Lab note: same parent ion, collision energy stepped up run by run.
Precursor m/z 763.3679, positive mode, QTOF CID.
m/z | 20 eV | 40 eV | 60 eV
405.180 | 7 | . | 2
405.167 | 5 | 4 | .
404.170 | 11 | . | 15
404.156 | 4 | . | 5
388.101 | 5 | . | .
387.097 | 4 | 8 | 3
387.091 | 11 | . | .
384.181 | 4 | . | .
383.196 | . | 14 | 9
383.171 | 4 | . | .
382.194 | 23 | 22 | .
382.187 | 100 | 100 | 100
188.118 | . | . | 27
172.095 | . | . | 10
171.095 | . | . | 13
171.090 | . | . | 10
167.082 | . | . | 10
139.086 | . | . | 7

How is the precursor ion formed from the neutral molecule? [2M+H]+
Top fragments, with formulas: 382.187 C20H24N5O3+; 188.118 C11H14N3+
Give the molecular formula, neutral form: C20H23N5O3
Structure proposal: C1(C)(C2CC2)NC(=O)N(CC(=O)NCCc2cnn(-c3ccccc3)c2)C1=O
Structure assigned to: 2-(4-cyclopropyl-4-methyl-2,5-dioxoimidazolidin-1-yl)-N-[2-(1-phenyl-1H-pyrazol-4-yl)ethyl]acetamide
